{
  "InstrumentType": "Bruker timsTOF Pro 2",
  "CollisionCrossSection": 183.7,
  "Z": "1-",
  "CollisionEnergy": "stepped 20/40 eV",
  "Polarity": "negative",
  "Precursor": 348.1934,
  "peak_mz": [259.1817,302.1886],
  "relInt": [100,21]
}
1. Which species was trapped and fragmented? [M+HCOO]-
2. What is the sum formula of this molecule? C17H25N3O2
3. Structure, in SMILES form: Cc1cccc(C2(CNC(=O)C(C)NC(N)=O)CCCC2)c1
